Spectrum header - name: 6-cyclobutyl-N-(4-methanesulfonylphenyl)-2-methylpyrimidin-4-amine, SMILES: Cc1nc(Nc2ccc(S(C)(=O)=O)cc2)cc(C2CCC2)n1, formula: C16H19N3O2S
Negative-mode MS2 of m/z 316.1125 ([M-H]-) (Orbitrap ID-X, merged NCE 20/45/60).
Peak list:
209.0950 <62>; 212.0823 <6>; 225.0901 <8>; 237.1264 <10>; 288.0806 <61>; 316.1123 <100>
